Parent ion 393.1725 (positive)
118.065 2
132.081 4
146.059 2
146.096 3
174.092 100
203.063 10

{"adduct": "[M+H]+", "formula": "C22H21FN4O2", "fragments": "203.063 C11H8FN2O+; 146.096 C10H12N+; 132.081 C9H10N+", "smiles": "Cc1cc(F)ccc1-n1ccc(C(=O)NC(C)c2ccc3c(c2)CCC(=O)N3)n1", "name": "1-(4-fluoro-2-methylphenyl)-N-[1-(2-oxo-1,2,3,4-tetrahydroquinolin-6-yl)ethyl]-1H-pyrazole-3-carboxamide", "instrument": "Bruker timsTOF Pro 2", "collision_energy": "40 eV", "ccs": "294.3"}
